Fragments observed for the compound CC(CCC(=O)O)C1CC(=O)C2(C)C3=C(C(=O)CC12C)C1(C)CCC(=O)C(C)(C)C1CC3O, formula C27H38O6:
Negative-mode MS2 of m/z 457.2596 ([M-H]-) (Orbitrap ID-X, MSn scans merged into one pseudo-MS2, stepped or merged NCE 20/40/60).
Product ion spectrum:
high: 149.0606 [C9H9O2-] | mid: 106.0424 [C7H6O-],107.0502 [C7H7O-],209.1181 [C12H17O3-],457.2594 [C27H37O6-] | low: 41.0031 [C2HO-],59.0136 [C2H3O2-],97.0656 [C6H9O-],121.0295 [C7H5O2-],137.0970 [C9H13O-],247.1339 [C15H19O3-]
